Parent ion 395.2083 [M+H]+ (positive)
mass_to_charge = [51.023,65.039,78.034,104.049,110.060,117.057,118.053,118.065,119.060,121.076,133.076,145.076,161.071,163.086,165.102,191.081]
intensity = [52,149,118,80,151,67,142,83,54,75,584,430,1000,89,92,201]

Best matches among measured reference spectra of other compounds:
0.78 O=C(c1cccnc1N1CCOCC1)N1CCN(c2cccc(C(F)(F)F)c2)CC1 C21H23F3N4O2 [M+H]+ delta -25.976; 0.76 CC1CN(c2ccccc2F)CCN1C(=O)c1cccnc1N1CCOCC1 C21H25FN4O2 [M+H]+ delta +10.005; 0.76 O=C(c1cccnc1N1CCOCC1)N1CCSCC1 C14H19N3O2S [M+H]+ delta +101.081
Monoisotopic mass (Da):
394.2005
Formula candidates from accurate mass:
C15H32ClN6O2P (-0.7 ppm), C22H26N4O3 (+1.4 ppm), C18H31FO8 (+1.8 ppm); 38 CHNOPSFCl formulas within 5 ppm
Which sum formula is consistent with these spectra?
C22H26N4O3
Can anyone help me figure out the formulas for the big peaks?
191.081 C10H11N2O2+; 161.071 C9H9N2O+; 145.076 C9H9N2+; 133.076 C8H9N2+; 118.053 C7H6N2+; 110.060 C6H8NO+; 78.034 C5H4N+; 65.039 C5H5+
2D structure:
Cc1ccc(N2CCCC(NC(=O)c3cccnc3N3CCOCC3)C2=O)cc1
Instrument:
Orbitrap ID-X, MSn scans merged into one pseudo-MS2
Energy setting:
merged NCE 20/30/40/60
